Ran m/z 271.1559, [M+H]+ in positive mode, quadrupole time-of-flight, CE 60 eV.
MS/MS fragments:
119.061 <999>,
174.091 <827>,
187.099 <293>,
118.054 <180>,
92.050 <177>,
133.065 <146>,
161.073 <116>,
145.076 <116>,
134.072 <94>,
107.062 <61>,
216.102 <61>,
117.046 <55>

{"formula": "C15H18N4O", "precursor_ion": "C15H19N4O+", "fragments": "187.099 C10H11N4+; 134.072 C7H8N3+; 119.061 C7H7N2+; 118.054 C7H6N2+; 92.050 C6H6N+", "smiles": "CC(=O)Nc1cccc(-c2nnc3n2CCCCC3)c1"}
